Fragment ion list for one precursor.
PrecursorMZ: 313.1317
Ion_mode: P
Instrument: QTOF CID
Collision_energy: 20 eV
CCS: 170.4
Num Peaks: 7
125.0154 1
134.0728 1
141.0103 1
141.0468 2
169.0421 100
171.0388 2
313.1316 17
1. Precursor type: [M+H]+
2. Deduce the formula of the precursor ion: C15H22ClN2O3+
3. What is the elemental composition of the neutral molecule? C15H21ClN2O3
4. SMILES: CCOc1cccc(Cl)c1CN1CCOC(C(=O)NC)C1
